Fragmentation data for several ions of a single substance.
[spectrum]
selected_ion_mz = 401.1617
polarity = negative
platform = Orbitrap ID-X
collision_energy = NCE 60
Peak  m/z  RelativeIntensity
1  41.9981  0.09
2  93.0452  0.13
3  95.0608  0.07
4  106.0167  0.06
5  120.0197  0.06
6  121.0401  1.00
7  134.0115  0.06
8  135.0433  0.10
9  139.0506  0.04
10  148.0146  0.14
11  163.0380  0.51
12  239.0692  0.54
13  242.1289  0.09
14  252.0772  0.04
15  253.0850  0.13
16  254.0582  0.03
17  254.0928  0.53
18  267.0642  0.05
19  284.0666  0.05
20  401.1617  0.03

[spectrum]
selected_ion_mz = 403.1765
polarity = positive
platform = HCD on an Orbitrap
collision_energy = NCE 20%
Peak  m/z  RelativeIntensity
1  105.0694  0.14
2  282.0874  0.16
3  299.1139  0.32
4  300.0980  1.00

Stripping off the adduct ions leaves 402.1690 from 401.1617 as [M-H]-; 402.1692 from 403.1765 as [M+H]+.
Formula: C23H22N4O3
Fragments: from the [M-H]- precursor, 267.0642 C14H9N3O3-; 254.0928 C14H12N3O2-; 163.0380 C7H5N3O2-; 135.0433 C6H5N3O-; 41.9981 CNO-
Smiles: CC(NC(=O)c1cn(C)c2c(=O)n(Cc3ccccc3)c(=O)[nH]c12)c1ccccc1
